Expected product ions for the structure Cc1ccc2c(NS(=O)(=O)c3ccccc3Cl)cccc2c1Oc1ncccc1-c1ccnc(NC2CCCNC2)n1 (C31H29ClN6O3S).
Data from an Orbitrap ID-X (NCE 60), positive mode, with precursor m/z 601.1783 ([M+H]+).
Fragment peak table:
55.054 5
56.049 23
84.081 100
156.081 7
157.089 6
227.093 5
325.133 5
326.141 9
342.136 7
343.143 3
344.152 6
368.152 4
